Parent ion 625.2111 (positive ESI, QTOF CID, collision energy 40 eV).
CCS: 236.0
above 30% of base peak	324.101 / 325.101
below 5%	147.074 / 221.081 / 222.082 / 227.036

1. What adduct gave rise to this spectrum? [2M+Na]+
2. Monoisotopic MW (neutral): 301.1114
3. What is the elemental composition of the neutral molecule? C17H16FNO3
4. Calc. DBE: 10
5. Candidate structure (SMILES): COc1ccc(F)cc1CNC(=O)C1COc2ccccc21
